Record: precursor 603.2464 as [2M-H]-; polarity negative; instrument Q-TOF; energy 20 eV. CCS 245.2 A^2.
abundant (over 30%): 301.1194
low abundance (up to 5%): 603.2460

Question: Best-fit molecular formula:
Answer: C16H18N2O4
